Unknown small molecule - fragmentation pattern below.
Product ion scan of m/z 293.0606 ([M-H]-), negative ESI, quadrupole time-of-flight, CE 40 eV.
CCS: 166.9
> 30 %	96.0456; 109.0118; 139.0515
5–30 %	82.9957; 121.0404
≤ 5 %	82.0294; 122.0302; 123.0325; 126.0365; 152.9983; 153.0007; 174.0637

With [M-H]- as the ion type, we get M = 293.0606 + 1.0073 = 294.0679.
With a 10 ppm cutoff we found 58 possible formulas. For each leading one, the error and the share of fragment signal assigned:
C13H14N2O4S +1.5 ppm, 98%
C10H15FN2O5S -2.4 ppm, 97%
C8H15ClN6O2S +4.4 ppm, 96%
On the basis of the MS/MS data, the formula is C13H14N2O4S (+1.5 ppm; 8 rings and double bonds).
The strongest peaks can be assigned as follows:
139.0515 C6H7N2O2-, loss of C7H6O2S
121.0404 C6H5N2O-, loss of C7H8O3S
109.0118 C6H5S-, loss of C7H8N2O4
96.0456 C5H6NO-, loss of C8H7NO3S
82.9957 C4H3S-, loss of C9H10N2O4
82.0294 C4H4NO-, loss of C9H9NO3S
Compound: Cc1noc(C)c1C(=O)NC(CC(=O)O)c1cccs1; Formula: C13H14N2O4S
